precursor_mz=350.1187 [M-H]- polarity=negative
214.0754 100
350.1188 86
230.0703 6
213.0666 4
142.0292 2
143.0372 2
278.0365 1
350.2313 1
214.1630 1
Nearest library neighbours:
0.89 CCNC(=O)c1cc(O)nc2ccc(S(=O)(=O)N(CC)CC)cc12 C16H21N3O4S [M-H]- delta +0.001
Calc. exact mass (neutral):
351.1253
So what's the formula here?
C16H21N3O4S
Putative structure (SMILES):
N(C)(C)C(=O)c1cc(O)nc2ccc(S(=O)(=O)N(CC)CC)cc12
Structure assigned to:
6-(diethylsulfamoyl)-2-hydroxy-N,N-dimethylquinoline-4-carboxamide
Which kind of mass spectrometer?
Bruker timsTOF Pro 2
CE:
20/40/60 eV combined
CCS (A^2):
183.7
